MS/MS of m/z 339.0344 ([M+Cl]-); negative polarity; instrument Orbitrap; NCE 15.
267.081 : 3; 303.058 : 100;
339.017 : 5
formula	C12H17ClN2O3S
precursor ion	C12H17Cl2N2O3S-
fragments	303.058 C12H16ClN2O3S-, 267.081 C12H15N2O3S-
smiles	CC(C)NS(=O)(=O)c1ccc(NC(=O)C(C)Cl)cc1
